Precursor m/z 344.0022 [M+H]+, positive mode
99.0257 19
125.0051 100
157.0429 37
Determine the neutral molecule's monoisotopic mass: 342.9949. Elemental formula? C13H11Cl2N3O2S. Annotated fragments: 157.0429 C6H9N2OS+; 125.0051 C6H5OS+; 99.0257 C5H7S+. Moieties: amide; urea; benzene ring; thiophene; aryl chloride. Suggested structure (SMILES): C(=O)(NNC(=O)Nc1ccc(Cl)c(Cl)c1)c1sccc1C. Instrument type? Orbitrap ID-X. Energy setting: NCE 20/30/60 merged.
